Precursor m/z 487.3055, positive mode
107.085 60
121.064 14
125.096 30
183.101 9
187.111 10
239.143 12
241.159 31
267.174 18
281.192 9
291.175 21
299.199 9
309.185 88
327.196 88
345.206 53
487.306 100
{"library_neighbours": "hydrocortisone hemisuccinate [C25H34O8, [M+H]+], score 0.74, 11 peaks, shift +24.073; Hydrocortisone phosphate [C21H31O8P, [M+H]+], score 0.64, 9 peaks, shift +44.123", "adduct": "[M+H]+", "candidate_formulas": "C20H44FN4O6P (-0.1 ppm), C29H42O6 (+0.2 ppm), C22H42N6O4S (-1.2 ppm), C22H39FN6O5 (+3.3 ppm); 57 CHNOPSFCl formulas within 5 ppm", "formula": "C29H42O6", "class": "Steroids and steroid derivatives / Pregnane steroids", "groups": "ester, ketone, alcohol, steroid-type tetracycle", "smiles": "CC12CCC(=O)C=C1CCC1C2C(O)CC2(C)C1CCC2(O)C(=O)COC(=O)CCC1CCCC1", "name": "Hydrocortisone cypionate", "instrument": "Orbitrap ID-X", "collision_energy": "NCE 20"}
